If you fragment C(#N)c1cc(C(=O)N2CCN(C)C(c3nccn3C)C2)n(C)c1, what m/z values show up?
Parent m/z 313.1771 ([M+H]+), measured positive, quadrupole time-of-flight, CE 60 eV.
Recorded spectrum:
78.0338  25
82.0527  5
83.0605  51
97.0763  34
98.0841  36
103.0289  2
105.0451  33
133.0403  100
201.1132  6
